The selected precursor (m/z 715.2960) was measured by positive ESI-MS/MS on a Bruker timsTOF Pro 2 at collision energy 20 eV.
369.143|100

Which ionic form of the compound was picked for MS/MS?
[2M+Na]+
exact_mass_neutral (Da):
346.1529
Formula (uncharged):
C18H22N2O5
Product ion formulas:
369.143 C18H22N2NaO5+
